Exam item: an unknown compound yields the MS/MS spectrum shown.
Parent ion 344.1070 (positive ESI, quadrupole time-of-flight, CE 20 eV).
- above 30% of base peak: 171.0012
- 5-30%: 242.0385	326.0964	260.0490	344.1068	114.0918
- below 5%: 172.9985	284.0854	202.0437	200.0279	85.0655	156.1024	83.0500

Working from [M+H]+: M = 344.1070 - 1.0073 = 343.0997 Da.
77 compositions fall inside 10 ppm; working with C16H19ClFNO4 (+3.1 ppm; RDBE 7).
Fragment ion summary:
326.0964 C16H18ClFNO3+, loss of water (H2O)
284.0854 C14H16ClFNO2+, loss of acetic acid (C2H4O2)
260.0490 C11H12ClFNO3+, loss of C5H8O
242.0385 C11H10ClFNO2+, loss of C5H10O2
171.0012 C8H5ClFO+, loss of C8H15NO3
114.0918 C6H12NO+, loss of C10H8ClFO3
The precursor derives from 3-[1-(2-chloro-4-fluoro-5-methylphenyl)-N-(oxan-4-yl)formamido]propanoic acid (C16H19ClFNO4), SMILES Cc1cc(C(=O)N(CCC(=O)O)C2CCOCC2)c(Cl)cc1F.
